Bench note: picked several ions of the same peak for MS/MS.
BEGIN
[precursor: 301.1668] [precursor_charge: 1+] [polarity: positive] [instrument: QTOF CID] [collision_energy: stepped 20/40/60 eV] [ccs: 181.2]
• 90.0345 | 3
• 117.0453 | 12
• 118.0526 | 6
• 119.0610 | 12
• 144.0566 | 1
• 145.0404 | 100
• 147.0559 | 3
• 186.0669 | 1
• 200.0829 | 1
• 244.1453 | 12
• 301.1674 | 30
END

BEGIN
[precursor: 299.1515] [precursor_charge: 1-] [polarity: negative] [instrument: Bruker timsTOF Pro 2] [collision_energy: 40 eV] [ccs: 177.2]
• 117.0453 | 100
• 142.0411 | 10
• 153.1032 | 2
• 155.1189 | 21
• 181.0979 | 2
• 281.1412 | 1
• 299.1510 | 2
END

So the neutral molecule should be 300.1595 from 301.1668 as [M+H]+, 300.1588 from 299.1515 as [M-H]-.
Formula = C16H20N4O2
Fragments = from the [M-H]- precursor, 155.1189 C8H15N2O-, 142.0411 C8H4N3-, 117.0453 C7H5N2-
Smiles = CCC1(CC)CNC(=O)C1NC(=O)c1c[nH]c2ncccc12
